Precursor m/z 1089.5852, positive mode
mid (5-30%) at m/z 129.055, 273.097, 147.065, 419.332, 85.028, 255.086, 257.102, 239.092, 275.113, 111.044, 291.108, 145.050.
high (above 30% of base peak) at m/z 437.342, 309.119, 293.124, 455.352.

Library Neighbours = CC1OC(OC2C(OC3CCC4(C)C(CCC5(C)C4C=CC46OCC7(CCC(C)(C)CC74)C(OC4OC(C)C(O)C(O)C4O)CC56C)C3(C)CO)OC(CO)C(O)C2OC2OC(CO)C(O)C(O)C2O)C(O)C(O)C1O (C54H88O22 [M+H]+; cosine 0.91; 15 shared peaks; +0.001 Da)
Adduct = [M+H]+
Neutral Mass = 1088.5767
Formula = C54H88O22
Rdbe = 11
Class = Prenol lipids / Terpene glycosides
Smiles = C12(C)CCC(OC3OC(CO)C(O)C(OC4OC(CO)C(OC5OC(C)C(O)C(O)C5O)C(O)C4O)C3OC3OC(C)C(O)C(O)C3O)C(C)(CO)C1CCC1(C)C2C=CC23OCC4(CCC(C)(C)CC42)C(O)CC13C
Instrument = Orbitrap ID-X
Collision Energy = 15% (normalized)
